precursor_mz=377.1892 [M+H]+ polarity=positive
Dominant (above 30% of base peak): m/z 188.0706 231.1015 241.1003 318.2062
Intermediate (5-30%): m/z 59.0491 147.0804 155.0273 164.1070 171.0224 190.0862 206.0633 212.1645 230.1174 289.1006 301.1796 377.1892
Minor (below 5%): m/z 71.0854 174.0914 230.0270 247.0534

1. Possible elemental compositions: C20H28N2O3S (-0.4 ppm), C10H26F2N8O3S (+0.7 ppm), C15H28F4N2O2S (+3.1 ppm); 41 CHNOPSFCl formulas within 5 ppm
2. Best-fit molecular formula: C20H28N2O3S
3. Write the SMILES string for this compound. CCCCCOC(=O)C1=C(C)NC(=S)NC1c1ccccc1OCCC
4. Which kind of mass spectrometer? Orbitrap ID-X
5. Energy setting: NCE 20%
